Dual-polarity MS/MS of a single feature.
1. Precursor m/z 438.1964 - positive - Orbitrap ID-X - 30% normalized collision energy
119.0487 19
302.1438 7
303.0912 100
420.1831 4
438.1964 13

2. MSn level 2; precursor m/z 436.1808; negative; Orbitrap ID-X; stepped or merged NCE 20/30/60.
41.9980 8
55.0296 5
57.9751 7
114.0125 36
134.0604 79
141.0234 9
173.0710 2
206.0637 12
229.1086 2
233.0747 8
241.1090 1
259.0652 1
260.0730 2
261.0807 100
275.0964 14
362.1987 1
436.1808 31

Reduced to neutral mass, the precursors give 437.1891 from 438.1964 as [M+H]+, 437.1881 from 436.1808 as [M-H]-.
formula	C23H27N5O2S
fragments	from the [M+H]+ precursor, 303.0912 C14H15N4O2S+; 302.1438 C15H20N5S+; 119.0487 C8H7O+
smiles	CCc1cccc(C)c1NC(=O)CSc1nnc(CNC(=O)c2cccc(C)c2)n1C
